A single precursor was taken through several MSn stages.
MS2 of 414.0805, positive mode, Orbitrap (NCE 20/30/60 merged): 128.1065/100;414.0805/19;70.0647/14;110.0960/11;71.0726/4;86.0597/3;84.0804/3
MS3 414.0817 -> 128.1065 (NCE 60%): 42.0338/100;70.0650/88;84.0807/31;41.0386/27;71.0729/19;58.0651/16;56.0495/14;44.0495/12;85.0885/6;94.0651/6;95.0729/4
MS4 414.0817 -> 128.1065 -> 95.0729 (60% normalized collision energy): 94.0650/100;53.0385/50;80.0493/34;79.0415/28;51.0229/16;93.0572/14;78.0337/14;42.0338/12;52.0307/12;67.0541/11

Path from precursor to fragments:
C18H22Cl2N3O2S+ -(C11H8Cl2N2OS)-> C7H14NO+ -(CH5O)-> C6H9N+
1. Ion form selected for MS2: [M+H]+
2. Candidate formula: C18H21Cl2N3O2S
3. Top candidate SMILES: s1c(Cc2ccc(Cl)cc2Cl)cnc1NC(=O)CN1CC(C)OC(C)C1
